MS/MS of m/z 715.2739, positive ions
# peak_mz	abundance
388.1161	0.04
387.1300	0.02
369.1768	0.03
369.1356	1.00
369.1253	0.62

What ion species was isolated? [2M+Na]+
Molecular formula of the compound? C20H18N4O2
What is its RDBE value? 14
Instrument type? Bruker timsTOF Pro 2
Energy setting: 40 eV
CCS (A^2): 267.9
